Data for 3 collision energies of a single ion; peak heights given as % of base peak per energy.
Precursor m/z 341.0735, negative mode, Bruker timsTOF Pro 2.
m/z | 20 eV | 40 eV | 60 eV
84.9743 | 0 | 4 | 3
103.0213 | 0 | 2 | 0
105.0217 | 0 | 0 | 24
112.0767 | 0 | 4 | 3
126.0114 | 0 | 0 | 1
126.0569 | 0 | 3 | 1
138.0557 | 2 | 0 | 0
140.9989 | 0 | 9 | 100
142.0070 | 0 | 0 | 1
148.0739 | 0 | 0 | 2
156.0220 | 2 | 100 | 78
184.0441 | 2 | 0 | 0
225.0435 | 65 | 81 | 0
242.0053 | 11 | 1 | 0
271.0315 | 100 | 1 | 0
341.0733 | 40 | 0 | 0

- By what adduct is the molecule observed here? [M-H]-
- Give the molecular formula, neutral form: C15H19ClN2O3S
- SMILES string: CCCC(=O)N1CSCC1C(=O)Nc1cc(OC)ccc1Cl
